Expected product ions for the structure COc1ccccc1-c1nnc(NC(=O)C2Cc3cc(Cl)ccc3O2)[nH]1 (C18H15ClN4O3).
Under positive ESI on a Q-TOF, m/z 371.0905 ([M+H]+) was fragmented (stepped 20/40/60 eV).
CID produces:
371.091 100 C18H16ClN4O3+
191.093 28 C9H11N4O+
176.070 24
125.016 19 C7H6Cl+
217.073 17 C10H9N4O2+
202.049 13
153.010 7 C8H6ClO+
201.077 5 C10H9N4O+
